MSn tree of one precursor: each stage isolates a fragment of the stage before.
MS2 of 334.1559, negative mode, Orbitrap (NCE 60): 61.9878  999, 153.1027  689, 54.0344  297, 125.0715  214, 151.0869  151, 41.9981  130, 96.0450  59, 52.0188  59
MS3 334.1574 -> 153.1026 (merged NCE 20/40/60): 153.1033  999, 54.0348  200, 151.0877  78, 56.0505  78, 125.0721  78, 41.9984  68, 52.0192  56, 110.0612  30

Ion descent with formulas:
C17H21FN3O3- -(C9H8FNO2)-> C8H13N2O-
- Adduct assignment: [M-H]-
- Which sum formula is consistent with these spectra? C17H22FN3O3
- Candidate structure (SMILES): C1(C(=O)NC2CC2)CCCN1C(=O)NCc1ccc(OC)c(F)c1
